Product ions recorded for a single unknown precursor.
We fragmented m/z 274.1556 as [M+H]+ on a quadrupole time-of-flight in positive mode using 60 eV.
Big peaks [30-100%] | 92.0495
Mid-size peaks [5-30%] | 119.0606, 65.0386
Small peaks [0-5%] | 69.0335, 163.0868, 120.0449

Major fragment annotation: 119.0606 C7H7N2+; 92.0495 C6H6N+
Which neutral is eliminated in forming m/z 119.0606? C8H13NO2
Which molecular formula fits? C15H19N3O2
RDB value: 8
Propose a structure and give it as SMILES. Cc1cccc(C(=O)N2CCN(C(=O)C3CC3)CC2)n1
Name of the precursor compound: 1-cyclopropanecarbonyl-4-(6-methylpyridine-2-carbonyl)piperazine
